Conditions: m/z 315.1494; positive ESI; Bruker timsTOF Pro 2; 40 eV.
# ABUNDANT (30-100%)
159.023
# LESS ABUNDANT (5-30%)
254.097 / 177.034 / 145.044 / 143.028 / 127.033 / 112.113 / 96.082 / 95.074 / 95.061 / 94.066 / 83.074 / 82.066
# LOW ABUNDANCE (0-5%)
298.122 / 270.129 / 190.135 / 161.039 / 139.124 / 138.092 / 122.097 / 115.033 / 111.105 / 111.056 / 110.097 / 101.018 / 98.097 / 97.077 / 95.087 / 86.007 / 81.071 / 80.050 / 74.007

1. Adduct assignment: [M+H]+
2. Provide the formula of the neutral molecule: C13H22N4O3S
3. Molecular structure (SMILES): C1CCN(S(=O)(=O)c2cn(C)c(C)n2)CCC1CC(N)=O
